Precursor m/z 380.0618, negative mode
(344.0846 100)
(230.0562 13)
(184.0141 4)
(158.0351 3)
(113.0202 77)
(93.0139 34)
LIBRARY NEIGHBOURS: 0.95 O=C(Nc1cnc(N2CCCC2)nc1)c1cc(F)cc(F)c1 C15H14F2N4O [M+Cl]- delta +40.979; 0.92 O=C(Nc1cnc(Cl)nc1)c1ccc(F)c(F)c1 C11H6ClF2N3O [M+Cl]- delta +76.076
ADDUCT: [M+Cl]-
NEUTRAL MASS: 345.0925
FORMULA: C17H13F2N3O3
FRAGMENTS: 344.0846 C17H12F2N3O3-, 113.0202 C6H3F2-
GROUPS: ester, amide, benzene ring, pyridine, pyrazole, aryl fluoride
SMILES: CCOC(=O)c1cnn2ccc(NC(=O)c3c(F)cccc3F)cc12
INSTRUMENT: Orbitrap ID-X
COLLISION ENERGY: merged NCE 15/20/60
